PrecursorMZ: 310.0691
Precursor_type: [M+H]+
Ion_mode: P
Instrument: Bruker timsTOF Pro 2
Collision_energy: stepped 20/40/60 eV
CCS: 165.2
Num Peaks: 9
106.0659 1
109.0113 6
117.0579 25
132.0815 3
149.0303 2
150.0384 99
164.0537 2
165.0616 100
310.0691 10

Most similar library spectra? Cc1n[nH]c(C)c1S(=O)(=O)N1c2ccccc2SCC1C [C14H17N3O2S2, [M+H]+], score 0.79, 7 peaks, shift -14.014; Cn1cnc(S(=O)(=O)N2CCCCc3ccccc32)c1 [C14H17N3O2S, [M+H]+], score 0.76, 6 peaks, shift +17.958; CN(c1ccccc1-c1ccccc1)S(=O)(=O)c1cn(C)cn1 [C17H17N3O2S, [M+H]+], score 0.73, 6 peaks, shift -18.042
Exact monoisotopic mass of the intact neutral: 309.0606
Neutral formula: C13H15N3O2S2
Precursor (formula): C13H16N3O2S2+
Can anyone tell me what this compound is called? 3-methyl-4-[(2-methyl-1H-imidazol-5-yl)sulfonyl]-3,4-dihydro-2H-1,4-benzothiazine
Structural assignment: Cc1ncc(S(=O)(=O)N2c3ccccc3SCC2C)[nH]1
